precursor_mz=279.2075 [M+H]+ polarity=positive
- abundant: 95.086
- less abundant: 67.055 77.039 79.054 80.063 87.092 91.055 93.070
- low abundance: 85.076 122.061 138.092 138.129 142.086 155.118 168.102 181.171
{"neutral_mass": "278.1994", "formula": "C16H26N2O2", "groups": "amide; tertiary amine; piperazine", "smiles": "O=C(C1CCOC1)N1CCN(C2CC3CCC2C3)CC1", "instrument": "Bruker timsTOF Pro 2", "collision_energy": "60 eV", "ccs": "170.2"}
